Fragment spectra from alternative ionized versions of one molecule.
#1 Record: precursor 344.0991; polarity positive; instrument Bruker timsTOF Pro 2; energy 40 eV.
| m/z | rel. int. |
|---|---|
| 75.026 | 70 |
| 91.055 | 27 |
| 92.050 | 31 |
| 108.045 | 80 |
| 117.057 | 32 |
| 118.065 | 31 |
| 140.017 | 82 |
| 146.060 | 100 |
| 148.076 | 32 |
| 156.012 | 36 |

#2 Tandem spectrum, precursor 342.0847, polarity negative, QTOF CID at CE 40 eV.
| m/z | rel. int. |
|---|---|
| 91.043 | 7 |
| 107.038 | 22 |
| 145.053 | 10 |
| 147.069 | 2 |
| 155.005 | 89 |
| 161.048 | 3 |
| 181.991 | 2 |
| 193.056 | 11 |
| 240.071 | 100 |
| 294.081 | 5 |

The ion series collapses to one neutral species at 343.0918 from 344.0991 as [M+H]+; 343.0920 from 342.0847 as [M-H]-.
What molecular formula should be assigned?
C15H21NO4S2
Key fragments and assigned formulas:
from the [M-H]- precursor, 294.081 C14H16NO4S-, 240.071 C11H14NO3S-, 155.005 C6H5NO2S-, 145.053 C9H7NO-, 91.043 C6H5N-
Top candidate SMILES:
CSC(C)C(=O)Nc1ccc(S(=O)(=O)CC2CCCO2)cc1
